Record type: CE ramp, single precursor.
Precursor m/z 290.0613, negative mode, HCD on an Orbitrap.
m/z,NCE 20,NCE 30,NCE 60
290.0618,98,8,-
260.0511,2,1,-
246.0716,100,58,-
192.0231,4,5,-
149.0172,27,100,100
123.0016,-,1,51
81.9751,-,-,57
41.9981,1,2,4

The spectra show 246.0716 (C12H12N3OS-) as the strongest signal at low energy, with 149.0172 (C7H5N2S-) taking its place at high energy.
Give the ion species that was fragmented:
[M-H]-
Exercise: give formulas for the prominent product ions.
246.0716 C12H12N3OS-, 149.0172 C7H5N2S-
Provide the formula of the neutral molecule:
C13H13N3O3S
2D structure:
c1c(C(=O)N2CCC(C(=O)O)C2)cnc2snc(C)c12
